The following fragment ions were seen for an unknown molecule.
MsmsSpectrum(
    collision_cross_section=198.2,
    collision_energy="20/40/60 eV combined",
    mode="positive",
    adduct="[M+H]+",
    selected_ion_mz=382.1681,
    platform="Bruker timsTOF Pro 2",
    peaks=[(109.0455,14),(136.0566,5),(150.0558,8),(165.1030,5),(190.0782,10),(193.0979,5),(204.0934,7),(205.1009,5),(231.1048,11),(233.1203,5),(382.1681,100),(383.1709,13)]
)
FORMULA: C20H20FN5O2
SMILES: O=C(c1onc2c1CCCC2)N1CCn2c(Cc3cccc(F)c3)nnc2C1
